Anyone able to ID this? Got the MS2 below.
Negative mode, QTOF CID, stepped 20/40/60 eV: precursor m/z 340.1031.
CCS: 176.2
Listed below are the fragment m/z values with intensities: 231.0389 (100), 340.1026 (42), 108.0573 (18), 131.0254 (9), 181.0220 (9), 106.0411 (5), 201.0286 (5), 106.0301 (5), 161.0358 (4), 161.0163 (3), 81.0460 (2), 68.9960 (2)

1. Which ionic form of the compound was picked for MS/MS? [M-H]-
2. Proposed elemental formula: C14H14F3N5O2
3. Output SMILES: O=C(Cn1nc(C(F)(F)F)c2c1CCOC2)N1CCn2nccc21
